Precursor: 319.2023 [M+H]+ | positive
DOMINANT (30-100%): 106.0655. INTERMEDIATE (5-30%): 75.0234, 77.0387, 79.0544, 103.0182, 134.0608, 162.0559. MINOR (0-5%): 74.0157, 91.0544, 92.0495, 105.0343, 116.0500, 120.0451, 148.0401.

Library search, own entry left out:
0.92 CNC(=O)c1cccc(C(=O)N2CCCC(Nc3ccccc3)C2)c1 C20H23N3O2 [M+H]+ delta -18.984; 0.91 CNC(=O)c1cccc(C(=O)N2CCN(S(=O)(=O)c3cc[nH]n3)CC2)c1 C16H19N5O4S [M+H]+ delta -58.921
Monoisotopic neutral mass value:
318.1943
What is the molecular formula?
C18H26N2O3
Product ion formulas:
162.0559 C9H8NO2+; 134.0608 C8H8NO+; 106.0655 C7H8N+; 103.0182 C7H3O+; 79.0544 C6H7+; 77.0387 C6H5+; 75.0234 C6H3+
Substructures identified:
amide; methoxy; benzene ring
Structure, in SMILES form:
CNC(=O)c1cccc(C(=O)NCC2(CCOC)CCCC2)c1
Which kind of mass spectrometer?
Bruker timsTOF Pro 2
Energy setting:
60 eV
Collision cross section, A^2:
182.4
